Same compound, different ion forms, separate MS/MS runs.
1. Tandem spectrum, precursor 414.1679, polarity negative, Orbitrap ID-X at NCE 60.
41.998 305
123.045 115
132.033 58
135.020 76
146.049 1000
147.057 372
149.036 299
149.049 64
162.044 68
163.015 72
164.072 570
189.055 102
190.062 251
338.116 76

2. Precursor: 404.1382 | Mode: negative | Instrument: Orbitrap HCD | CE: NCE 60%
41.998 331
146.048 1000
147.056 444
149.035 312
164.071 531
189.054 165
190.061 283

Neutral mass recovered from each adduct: 369.1697 from 414.1679 as [M+HCOO]-; 369.1688 from 404.1382 as [M+Cl]-.
formula: C20H23N3O4
fragments: from the [M+Cl]- precursor, 189.054 C9H7N3O2-, 147.056 C8H7N2O-, 41.998 CNO-
smiles: C(=O)(NC(C)c1cc(OC)c(OC)cc1C)c1ccc2[nH]c(=O)n(C)c2c1
